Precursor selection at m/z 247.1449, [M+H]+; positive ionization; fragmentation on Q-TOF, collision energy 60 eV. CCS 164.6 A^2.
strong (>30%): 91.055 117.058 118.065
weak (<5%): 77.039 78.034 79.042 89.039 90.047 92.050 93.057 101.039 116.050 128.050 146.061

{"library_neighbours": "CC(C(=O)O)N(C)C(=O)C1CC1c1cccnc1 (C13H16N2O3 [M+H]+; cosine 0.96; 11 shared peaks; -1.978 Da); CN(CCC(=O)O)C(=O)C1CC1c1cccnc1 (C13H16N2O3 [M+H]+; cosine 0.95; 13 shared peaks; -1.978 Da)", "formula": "C14H18N2O2", "precursor_ion": "C14H19N2O2+", "smiles": "O=C(NCC1CCOC1)C1CC1c1cccnc1"}
